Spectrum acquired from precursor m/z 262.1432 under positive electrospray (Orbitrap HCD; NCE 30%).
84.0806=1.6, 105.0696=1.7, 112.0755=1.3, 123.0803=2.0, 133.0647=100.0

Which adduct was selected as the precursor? [M+H]+. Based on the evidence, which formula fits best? C15H19NO3. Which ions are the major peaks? 133.0647 C9H9O+. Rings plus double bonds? 7. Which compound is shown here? 1-(3,5-dimethylbenzoyl)piperidine-3-carboxylic acid. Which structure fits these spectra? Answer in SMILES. c1c(C)cc(C(=O)N2CCCC(C(=O)O)C2)cc1C.
